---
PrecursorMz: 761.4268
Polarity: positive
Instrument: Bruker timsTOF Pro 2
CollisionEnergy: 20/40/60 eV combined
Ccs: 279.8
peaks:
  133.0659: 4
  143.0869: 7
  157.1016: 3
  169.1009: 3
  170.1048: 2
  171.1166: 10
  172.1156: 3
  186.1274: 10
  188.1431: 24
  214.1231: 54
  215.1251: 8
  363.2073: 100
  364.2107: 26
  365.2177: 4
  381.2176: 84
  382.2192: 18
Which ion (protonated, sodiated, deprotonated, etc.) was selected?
[2M+H]+
Formula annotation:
C23H28N2O3
For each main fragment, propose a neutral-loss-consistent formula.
381.2176 C23H29N2O3+; 363.2073 C23H27N2O2+; 214.1231 C14H16NO+; 188.1431 C13H18N+; 186.1274 C13H16N+; 171.1166 C13H15+; 143.0869 C11H11+; 133.0659 C9H9O+
How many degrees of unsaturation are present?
11
What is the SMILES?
Cc1cccc(CC2(O)CCN(C(=O)NCC3COc4ccccc43)CC2)c1
